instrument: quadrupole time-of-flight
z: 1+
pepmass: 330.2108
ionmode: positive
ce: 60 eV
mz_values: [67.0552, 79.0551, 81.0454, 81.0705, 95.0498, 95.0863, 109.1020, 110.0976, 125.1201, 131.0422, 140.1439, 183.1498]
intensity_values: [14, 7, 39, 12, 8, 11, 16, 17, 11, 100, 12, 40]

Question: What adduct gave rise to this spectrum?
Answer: [M+H]+
Question: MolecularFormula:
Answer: C15H25F2N5O
Question: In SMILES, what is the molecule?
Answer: CN1CCCC(C)(C)C1CNC(=O)NCc1nccn1C(F)F
Question: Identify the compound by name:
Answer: 3-{[1-(difluoromethyl)-1H-imidazol-2-yl]methyl}-1-[(1,3,3-trimethylpiperidin-2-yl)methyl]urea
